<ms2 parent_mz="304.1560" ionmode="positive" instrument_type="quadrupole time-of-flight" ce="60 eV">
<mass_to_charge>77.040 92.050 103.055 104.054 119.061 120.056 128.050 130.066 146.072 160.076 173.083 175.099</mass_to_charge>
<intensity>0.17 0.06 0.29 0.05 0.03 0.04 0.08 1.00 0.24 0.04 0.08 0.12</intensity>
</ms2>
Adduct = [M+H]+
Formula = C18H17N5
Smiles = Cn1cnnc1-c1cccc(NCc2cccc3cc[nH]c23)c1
